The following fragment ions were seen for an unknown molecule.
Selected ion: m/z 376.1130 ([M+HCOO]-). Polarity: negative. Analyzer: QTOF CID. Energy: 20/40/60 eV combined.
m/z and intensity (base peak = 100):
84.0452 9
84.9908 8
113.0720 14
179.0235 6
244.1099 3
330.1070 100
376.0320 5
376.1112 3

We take [M+HCOO]-, so the intact neutral weighs 376.1130 - 44.9982 = 331.1148 Da.
Accurate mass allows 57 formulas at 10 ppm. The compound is C14H16F3N3O3 (+1.3 ppm, 7 rings plus double bonds).
My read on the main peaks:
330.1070 C14H15F3N3O3-, loss of formic acid from the adduct (CH2O2)
113.0720 C5H9N2O-, loss of C10H8F3NO4
84.9908 CF3O-, loss of C14H17N3O4
84.0452 C4H6NO-, loss of C11H11F3N2O4
Name: 3-acetamido-N-{[3-(trifluoromethoxy)phenyl]methyl}azetidine-1-carboxamide; Formula: C14H16F3N3O3; SMILES: CC(=O)NC1CN(C(=O)NCc2cccc(OC(F)(F)F)c2)C1
